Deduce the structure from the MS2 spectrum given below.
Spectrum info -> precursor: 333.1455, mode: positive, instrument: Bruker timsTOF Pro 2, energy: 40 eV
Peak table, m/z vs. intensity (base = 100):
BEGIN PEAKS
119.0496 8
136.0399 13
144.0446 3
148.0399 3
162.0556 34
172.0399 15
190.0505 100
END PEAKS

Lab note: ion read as [M+H]+, so M = 333.1455 - 1.0073 = 332.1382 Da.
How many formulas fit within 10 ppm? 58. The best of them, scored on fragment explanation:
C17H20N2O5 +3.0 ppm, 100%
C15H22F2N2O2S +3.7 ppm, 90%
C15H17FN6O2 -4.5 ppm, 43%
The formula C17H20N2O5 best accounts for the observed fragments, at +3.0 ppm and RDBE 9.
Identify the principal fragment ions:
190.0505 C10H8NO3+, loss of C7H13NO2
172.0399 C10H6NO2+, loss of C7H15NO3
162.0556 C9H8NO2+, loss of C8H13NO3
148.0399 C8H6NO2+, loss of C9H15NO3
136.0399 C7H6NO2+, loss of C10H15NO3
119.0496 C8H7O+, loss of C9H14N2O4
Parts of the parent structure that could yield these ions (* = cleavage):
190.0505 *C(=O)c1cccc2c1OC(C)C(=O)N2
162.0556 *c1cccc2c1OC(C)C(=O)N2
148.0399 *c1cccc2c1OC(*)C(=O)N2
The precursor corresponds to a C17H20N2O5 species with structure CC1Oc2c(cccc2C(=O)N2CC(C(=O)O)CCC2C)NC1=O.
